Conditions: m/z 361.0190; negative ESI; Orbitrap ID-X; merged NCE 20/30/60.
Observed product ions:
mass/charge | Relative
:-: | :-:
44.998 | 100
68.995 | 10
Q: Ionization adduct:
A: [M+HCOO]-
Q: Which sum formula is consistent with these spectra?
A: C15H13BrN2O
Q: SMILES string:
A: CC(=O)Nc1ccc2c(c1)c1cc(Br)ccc1n2C
